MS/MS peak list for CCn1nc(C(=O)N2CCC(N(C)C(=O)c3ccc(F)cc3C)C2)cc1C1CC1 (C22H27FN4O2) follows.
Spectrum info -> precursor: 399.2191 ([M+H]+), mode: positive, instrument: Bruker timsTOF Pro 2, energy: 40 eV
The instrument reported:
109.045 126 C7H6F+
135.056 104 C7H7N2O+
137.040 999 C8H6FO+
163.087 882
CCS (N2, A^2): 200.7
